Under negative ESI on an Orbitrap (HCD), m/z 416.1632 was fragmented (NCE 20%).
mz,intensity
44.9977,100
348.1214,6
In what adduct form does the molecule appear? [M+HCOO]-. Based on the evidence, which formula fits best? C20H22FN3O3. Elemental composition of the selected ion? C21H23FN3O5-. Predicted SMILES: CC(C)(NCC(O)Cn1c(-c2ccccc2)noc1=O)c1cccc(F)c1.
